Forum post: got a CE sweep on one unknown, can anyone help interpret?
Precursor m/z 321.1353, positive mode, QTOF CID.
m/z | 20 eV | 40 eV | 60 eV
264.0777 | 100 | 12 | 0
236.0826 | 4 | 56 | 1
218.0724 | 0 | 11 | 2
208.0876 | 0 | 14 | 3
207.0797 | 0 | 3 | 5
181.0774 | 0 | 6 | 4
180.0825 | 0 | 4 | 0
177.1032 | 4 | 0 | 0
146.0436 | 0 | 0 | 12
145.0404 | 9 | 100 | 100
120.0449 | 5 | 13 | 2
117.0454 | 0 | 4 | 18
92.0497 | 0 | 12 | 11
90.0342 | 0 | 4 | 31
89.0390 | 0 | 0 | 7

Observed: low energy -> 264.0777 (C15H10N3O2+) base peak; high energy -> 145.0404 (C8H5N2O+) base peak.
Fragmented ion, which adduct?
[M+H]+
Base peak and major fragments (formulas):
264.0777 C15H10N3O2+; 236.0826 C14H10N3O+; 218.0724 C14H8N3+; 208.0876 C13H10N3+; 145.0404 C8H5N2O+; 120.0449 C7H6NO+; 117.0454 C7H5N2+; 92.0497 C6H6N+
Predicted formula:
C18H16N4O2
Which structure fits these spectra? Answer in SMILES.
O=C(NC1CC1)c1cccc(NC(=O)c2n[nH]c3ccccc23)c1
